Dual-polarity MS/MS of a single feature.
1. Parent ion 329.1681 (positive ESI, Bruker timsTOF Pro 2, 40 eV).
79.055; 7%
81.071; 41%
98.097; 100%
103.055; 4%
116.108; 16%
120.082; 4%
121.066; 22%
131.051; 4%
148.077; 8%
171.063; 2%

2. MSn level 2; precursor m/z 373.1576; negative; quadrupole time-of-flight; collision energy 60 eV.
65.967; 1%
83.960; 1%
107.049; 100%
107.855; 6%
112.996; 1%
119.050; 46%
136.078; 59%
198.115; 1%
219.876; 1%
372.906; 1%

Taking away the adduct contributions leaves 328.1608 from 329.1681 as [M+H]+; 328.1594 from 373.1576 as [M+HCOO]-.
{"formula": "C16H22F2N2O3", "fragments": "from the [M+HCOO]- precursor, 119.050 C8H7O-; 107.049 C7H7O-", "smiles": "O=C(NCCc1ccccc1OC(F)F)NC1CCCCC1O"}
